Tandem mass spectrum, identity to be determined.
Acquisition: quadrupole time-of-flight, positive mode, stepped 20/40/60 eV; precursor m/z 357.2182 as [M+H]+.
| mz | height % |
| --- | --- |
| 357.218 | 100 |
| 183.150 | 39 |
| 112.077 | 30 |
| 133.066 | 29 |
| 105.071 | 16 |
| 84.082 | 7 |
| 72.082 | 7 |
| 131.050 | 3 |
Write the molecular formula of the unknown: C21H28N2O3. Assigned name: 2-(3,4-dihydro-2H-1-benzopyran-4-yl)-1-[4-(pyrrolidine-1-carbonyl)piperidin-1-yl]ethan-1-one. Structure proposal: O=C(CC1CCOc2ccccc21)N1CCC(C(=O)N2CCCC2)CC1.
